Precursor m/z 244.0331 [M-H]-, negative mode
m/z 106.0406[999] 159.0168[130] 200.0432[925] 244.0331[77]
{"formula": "C9H6F3N3O2", "fragments": "200.0432 C8H5F3N3-", "neutral_losses": "CO2 (carbon dioxide) to 200.0432", "smiles": "FC(F)(F)c1cc(C(=O)O)nc2cc(C)nn12", "instrument": "Orbitrap ID-X", "collision_energy": "NCE 20%"}
